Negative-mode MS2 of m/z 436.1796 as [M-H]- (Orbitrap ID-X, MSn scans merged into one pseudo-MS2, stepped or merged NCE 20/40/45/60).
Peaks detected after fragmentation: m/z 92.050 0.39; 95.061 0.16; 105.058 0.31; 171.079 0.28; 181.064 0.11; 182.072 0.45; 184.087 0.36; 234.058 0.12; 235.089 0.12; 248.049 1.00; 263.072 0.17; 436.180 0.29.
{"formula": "C23H27N5O2S", "class": "Benzene and substituted derivatives / Sulfanilides", "smiles": "CCCn1c(CCc2cccc(NS(=O)(=O)c3cnn(CC)c3)c2)nc2ccccc21", "name": "1-ETHYL-N-{3-[2-(1-PROPYL-1H-1,3-BENZODIAZOL-2-YL)ETHYL]PHENYL}-1H-PYRAZOLE-4-SULFONAMIDE"}
